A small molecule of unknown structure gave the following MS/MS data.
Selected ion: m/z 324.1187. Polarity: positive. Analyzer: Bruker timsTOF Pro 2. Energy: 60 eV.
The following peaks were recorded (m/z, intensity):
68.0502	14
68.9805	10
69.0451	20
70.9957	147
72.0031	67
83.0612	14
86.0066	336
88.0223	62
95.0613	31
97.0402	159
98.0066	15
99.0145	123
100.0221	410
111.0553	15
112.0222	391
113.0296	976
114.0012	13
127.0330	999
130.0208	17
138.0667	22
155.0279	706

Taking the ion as [M+H]+, the neutral mass is 324.1187 - 1.0073 = 323.1114 Da.
Within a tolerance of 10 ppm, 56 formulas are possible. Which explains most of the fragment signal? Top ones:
C12H19F2N3O3S -0.3 ppm, 100%
C8H18FN9S2 +1.1 ppm, 100%
C15H18FN3O2S +3.2 ppm, 100%
C15H21N3OS2 -3.7 ppm, 100%
C18H17N3OS +6.8 ppm, 100%
Same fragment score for C15H18FN3O2S and C8H18FN9S2; reported formula C15H18FN3O2S (error +3.2 ppm, RDBE 8).
Diagnostic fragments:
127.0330 C5H7N2S+, loss of C10H12FNO2
113.0296 C5H7NS+, loss of C10H12FN2O2
Output: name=1-[2-(2-fluorophenoxy)propyl]-3-[(2-methyl-1,3-thiazol-5-yl)methyl]urea; formula=C15H18FN3O2S; smiles=c1(C)ncc(CNC(=O)NCC(C)Oc2ccccc2F)s1
